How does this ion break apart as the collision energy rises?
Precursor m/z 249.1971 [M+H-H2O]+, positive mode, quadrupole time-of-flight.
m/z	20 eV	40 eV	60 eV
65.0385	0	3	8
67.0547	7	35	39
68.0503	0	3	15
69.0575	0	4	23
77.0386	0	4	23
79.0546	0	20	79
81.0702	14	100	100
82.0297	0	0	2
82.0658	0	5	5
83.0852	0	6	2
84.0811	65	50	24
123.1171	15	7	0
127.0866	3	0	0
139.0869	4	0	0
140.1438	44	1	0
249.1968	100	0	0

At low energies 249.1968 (C15H25N2O+) dominates the spectrum; 81.0702 (C6H9+) does so at high energies.
{"fragments": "140.1438 C9H18N+, 123.1171 C9H15+, 84.0811 C5H10N+, 81.0702 C6H9+, 79.0546 C6H7+, 77.0386 C6H5+, 69.0575 C4H7N+, 68.0503 C4H6N+", "formula": "C15H26N2O2", "smiles": "O=C(NCC(O)C1CC1)NC1CC1C1CCCCC1"}
